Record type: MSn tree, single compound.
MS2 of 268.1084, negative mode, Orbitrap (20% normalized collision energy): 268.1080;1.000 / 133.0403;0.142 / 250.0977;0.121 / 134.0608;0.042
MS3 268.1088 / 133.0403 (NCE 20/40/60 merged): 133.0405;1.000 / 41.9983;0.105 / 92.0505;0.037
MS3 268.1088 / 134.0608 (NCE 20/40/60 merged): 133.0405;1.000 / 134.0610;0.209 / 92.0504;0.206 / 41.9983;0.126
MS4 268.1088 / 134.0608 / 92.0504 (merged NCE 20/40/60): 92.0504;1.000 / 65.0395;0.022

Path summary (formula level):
C15H14N3O2-, minus C8H9NO gives C7H5N2O-
C15H14N3O2-, minus C7H6N2O gives C8H8NO-, minus C2H2O gives C6H6N-
{"adduct": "[M-H]-", "formula": "C15H15N3O2", "smiles": "CC(=O)Nc1ccc(C(=O)Nc2ccccc2N)cc1", "name": "Tacedinaline"}
